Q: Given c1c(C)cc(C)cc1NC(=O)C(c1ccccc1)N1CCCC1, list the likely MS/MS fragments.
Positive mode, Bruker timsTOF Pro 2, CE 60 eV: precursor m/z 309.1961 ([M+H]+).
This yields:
tall, over 30%: 91.055 105.070 160.113. medium, 5 to 30%: 77.039 79.054 103.055 117.058 118.065 131.086 132.082 160.076 194.097 210.128. short, up to 5%: 90.047 104.052 115.054 116.061 145.052 180.081.
